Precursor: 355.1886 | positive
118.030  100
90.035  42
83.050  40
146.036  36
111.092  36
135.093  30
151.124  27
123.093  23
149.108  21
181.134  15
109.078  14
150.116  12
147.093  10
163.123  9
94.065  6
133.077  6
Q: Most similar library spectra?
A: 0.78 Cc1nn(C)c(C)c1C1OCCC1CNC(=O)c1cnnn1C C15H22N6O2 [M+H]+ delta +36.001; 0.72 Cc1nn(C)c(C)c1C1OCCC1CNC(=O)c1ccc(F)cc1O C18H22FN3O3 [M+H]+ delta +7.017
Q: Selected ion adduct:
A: [M+H]+
Q: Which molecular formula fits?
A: C18H22N6O2
Q: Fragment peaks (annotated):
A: 151.124 C9H15N2+, 146.036 C7H4N3O+, 135.093 C8H11N2+, 123.093 C7H11N2+, 118.030 C7H4NO+, 111.092 C6H11N2+, 90.035 C6H4N+, 83.050 C5H7O+
Q: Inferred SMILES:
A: Cc1nn(C)c(C)c1C1OCCC1CNC(=O)c1ccc2[nH]nnc2c1
Q: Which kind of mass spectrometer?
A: Bruker timsTOF Pro 2
Q: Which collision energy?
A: 60 eV
Q: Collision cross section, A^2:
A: 180.4
